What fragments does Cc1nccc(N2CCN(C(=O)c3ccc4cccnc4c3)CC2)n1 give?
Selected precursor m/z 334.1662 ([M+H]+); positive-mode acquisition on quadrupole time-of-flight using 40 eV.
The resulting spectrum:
128.0502 / 38 C9H6N+; 156.0449 / 100 C10H6NO+; 225.1025 / 8 C14H13N2O+; 334.1674 / 3 C19H20N5O+.
Ion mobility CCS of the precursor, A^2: 174.5
